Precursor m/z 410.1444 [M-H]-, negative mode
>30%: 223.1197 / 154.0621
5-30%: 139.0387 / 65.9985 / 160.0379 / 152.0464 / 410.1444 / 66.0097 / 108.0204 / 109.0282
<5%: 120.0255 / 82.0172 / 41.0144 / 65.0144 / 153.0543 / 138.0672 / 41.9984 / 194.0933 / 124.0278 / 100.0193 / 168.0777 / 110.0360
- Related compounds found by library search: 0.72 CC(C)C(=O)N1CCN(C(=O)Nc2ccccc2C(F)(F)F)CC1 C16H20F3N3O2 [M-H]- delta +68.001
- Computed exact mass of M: 411.1518
- MolecularFormula: C18H20F3N5O3
- What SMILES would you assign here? COc1cc(N2CCN(C(=O)Nc3cccc(C(F)(F)F)c3)CC2)nc(OC)n1
- Instrument: Orbitrap ID-X, MSn scans merged into one pseudo-MS2
- CE: stepped or merged NCE 20/30/40/60
